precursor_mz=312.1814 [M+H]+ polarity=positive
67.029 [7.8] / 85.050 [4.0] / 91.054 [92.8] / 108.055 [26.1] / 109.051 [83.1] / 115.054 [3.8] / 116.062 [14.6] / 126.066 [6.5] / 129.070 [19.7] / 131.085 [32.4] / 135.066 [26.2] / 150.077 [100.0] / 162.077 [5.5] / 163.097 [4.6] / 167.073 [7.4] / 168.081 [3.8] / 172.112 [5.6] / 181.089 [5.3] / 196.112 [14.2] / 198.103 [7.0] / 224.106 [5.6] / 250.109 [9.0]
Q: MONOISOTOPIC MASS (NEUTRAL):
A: 311.1746
Q: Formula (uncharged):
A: C17H21N5O
Q: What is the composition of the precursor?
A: C17H22N5O+
Q: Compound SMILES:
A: CCC(CNc1cc(C)nc2ncnn12)(OC)c1ccccc1
Q: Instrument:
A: Orbitrap ID-X
Q: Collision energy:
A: 60% (normalized)
